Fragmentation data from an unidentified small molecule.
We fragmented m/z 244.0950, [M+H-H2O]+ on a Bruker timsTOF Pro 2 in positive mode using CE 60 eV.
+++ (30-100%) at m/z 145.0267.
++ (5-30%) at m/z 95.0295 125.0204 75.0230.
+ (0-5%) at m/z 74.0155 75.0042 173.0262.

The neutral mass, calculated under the [M+H-H2O]+ assumption, is 244.0950 + 17.0033 = 261.0983 Da.
18 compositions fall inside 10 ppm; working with C12H14F3NO2 (+2.4 ppm; RDBE 5).
Taking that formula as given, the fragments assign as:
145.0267 C7H4F3+, loss of C5H9NO
75.0230 C6H3+, loss of C6H10F3NO
74.0155 C6H2+, loss of C6H11F3NO
Rough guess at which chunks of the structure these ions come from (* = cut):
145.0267 *c1ccc(C(F)(F)F)cc1
75.0230 *c1ccc(*)cc1
74.0155 *c1ccc(*)cc1
Note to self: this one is CC(C)(O)CNC(=O)c1ccc(C(F)(F)F)cc1, C12H14F3NO2.
